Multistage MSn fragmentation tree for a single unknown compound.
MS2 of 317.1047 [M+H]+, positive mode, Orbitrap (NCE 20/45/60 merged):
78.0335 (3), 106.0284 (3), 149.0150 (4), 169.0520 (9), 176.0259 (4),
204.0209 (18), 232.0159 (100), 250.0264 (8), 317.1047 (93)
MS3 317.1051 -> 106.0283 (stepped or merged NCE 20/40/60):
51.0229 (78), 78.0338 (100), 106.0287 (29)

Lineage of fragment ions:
C17H18ClN2O2+ -(C11H14ClNO)-> C6H4NO+
Formula	C17H17ClN2O2
Smiles	O=C(c1cccnc1Oc1ccccc1Cl)N1CCCCC1
